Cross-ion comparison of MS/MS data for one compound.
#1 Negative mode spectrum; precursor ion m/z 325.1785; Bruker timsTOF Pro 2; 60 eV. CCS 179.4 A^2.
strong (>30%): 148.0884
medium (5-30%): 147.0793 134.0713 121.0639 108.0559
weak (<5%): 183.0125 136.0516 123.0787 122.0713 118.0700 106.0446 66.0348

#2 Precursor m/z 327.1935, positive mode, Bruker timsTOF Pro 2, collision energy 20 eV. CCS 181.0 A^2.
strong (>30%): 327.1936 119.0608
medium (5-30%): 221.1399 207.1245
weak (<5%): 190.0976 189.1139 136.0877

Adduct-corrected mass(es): 326.1858 from 325.1785 as [M-H]-; 326.1862 from 327.1935 as [M+H]+.
{"formula": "C17H22N6O", "fragments": "from the [M-H]- precursor, 148.0884 C8H10N3-, 134.0713 C7H8N3-, 122.0713 C6H8N3-, 108.0559 C5H6N3-, 66.0348 C4H4N-", "smiles": "Cn1cc(CNCC2CCC(c3nc(C4CC4)n[nH]3)O2)cc1C#N"}
